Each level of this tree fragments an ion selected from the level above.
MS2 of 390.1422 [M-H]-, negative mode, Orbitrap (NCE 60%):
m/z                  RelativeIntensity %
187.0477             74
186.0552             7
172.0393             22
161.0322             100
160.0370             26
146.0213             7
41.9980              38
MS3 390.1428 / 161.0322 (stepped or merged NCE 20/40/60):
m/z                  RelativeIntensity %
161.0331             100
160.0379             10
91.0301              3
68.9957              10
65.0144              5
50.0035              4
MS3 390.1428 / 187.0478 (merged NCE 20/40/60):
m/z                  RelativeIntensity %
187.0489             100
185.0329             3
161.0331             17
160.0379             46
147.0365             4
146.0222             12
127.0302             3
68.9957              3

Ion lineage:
C20H19F3N3O2-, minus C14H15NO2 gives C6H4F3N2-
C20H19F3N3O2-, minus C12H13NO2 gives C8H6F3N2-
formula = C20H20F3N3O2
smiles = C(CC)(C(=O)N1CCN(c2ccnc(C(F)(F)F)c2)C(=O)C1)c1ccccc1
